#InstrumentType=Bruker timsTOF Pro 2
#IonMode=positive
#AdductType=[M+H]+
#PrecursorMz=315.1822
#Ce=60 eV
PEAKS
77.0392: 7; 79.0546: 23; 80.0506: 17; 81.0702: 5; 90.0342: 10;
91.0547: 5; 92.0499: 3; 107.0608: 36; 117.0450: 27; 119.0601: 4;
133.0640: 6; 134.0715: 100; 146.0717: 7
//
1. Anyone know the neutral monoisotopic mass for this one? 314.1743
2. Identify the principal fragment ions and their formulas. 134.0715 C7H8N3+; 117.0450 C7H5N2+; 107.0608 C6H7N2+
3. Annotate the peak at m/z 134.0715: C7H8N3+
4. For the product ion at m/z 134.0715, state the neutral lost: C10H15NO2
5. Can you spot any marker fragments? 77.0392 = phenyl
6. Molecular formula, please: C17H22N4O2
7. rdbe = 9
8. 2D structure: O=C(CCC1CCCC1)NCC(=O)Nc1ccc2c[nH]nc2c1
